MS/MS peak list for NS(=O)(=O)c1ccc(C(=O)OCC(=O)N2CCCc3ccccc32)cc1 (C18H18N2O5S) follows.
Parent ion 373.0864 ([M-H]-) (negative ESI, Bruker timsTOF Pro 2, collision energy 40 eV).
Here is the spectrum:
Mz:91.043; int:1.000; ann:C6H5N-
Mz:135.033; int:0.977
Mz:132.082; int:0.156; ann:C9H10N-
Mz:156.012; int:0.054; ann:C6H6NO2S-
Mz:373.086; int:0.027; ann:C18H17N2O5S-
Mz:309.124; int:0.026
CCS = 184.8
